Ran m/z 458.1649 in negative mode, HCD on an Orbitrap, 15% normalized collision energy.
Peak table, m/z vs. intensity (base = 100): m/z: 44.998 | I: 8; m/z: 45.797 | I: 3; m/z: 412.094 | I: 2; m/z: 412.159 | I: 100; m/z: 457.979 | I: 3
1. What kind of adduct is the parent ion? [M+HCOO]-
2. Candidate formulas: C10H26F3N7O5S (-0.3 ppm), C12H23F3N9O2P (+0.6 ppm), C23H27NO4S (+1.5 ppm), C25H29Cl2N (-2.4 ppm), C16H22ClF2N9 (+3.0 ppm); 62 CHNOPSFCl formulas within 5 ppm
3. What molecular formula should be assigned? C23H27NO4S
4. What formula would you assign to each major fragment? 412.159 C23H26NO4S-
5. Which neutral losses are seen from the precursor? CH2O2 (formic acid from the adduct) to 412.159
6. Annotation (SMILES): CC1(CNC(=O)c2cccc(S(=O)(=O)Cc3ccccc3)c2)CCOC1C1CC1
